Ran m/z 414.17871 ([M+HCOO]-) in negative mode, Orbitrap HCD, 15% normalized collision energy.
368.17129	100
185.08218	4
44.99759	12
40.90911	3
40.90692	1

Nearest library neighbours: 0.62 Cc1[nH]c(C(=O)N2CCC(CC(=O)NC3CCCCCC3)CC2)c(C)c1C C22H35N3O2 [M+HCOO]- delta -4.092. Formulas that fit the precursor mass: C19H23N5O3 (+1.1 ppm), C16H24FN5O4 (-2.0 ppm), C17H28N3O4P (-3.3 ppm); 25 CHNOPSFCl formulas within 5 ppm. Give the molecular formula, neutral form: C19H23N5O3. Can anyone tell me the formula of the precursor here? C20H24N5O5-. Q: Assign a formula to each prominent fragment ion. 368.17129 C19H22N5O3-. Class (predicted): Organoheterocyclic compounds > Diazanaphthalenes > Benzodiazines. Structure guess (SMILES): COc1cc(NCc2ccc3nc(N)nc(N)c3c2C)cc(OC)c1OC. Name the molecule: trimetrexate.
